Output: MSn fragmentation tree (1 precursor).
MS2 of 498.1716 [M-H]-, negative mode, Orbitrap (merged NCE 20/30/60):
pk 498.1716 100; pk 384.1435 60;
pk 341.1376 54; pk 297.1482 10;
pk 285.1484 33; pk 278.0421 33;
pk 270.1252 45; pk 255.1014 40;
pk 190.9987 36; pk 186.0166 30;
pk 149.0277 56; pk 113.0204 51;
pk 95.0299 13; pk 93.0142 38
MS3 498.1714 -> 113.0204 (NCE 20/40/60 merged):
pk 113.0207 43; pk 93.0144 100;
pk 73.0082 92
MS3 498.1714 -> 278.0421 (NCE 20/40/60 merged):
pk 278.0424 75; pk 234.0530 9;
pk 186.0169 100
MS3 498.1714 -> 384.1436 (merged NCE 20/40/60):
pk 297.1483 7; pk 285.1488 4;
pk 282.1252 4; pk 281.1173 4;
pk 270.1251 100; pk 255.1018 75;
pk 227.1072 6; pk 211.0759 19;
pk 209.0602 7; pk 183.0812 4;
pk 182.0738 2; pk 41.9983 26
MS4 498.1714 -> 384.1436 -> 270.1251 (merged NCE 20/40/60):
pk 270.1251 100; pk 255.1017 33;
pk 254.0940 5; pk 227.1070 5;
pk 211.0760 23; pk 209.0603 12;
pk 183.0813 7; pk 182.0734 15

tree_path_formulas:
C27H26F2NO6- -(C21H23NO6)-> C6H3F2-
C27H26F2NO6- -(C6H4F2)-> C21H22NO6- -(C4H4NO3)-> C17H18O3-
{"formula": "C27H27F2NO6", "class": "Organic acids and derivatives > Carboxylic acids and derivatives > Amino acids, peptides, and analogues", "name": "Firategrast", "smiles": "CCOCc1cc(OC)c(-c2ccc(CC(NC(=O)c3c(F)cccc3F)C(=O)O)cc2)c(OC)c1"}
